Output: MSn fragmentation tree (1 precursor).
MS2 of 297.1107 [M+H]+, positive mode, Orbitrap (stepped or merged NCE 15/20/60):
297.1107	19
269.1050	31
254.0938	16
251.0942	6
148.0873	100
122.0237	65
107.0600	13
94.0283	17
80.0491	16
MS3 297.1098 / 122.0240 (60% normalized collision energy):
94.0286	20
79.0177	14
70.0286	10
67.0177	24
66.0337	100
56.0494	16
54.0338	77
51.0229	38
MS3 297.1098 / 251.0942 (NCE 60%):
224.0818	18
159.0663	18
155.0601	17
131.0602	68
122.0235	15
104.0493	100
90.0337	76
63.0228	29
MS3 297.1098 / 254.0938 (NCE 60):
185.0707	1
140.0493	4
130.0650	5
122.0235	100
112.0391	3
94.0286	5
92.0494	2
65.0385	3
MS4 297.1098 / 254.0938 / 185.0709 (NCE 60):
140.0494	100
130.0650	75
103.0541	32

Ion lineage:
C14H13N6O2+, minus C8H9N5 gives C6H4NO2+
C14H13N6O2+, minus H2N2O gives C14H11N4O+
C14H13N6O2+, minus HN3 gives C14H12N3O2+, minus C3H3NO gives C11H9N2O+
{"formula": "C14H12N6O2", "smiles": "C(=O)(Nc1cccc(-n2nnnc2C)c1)c1ccc(=O)[nH]c1"}
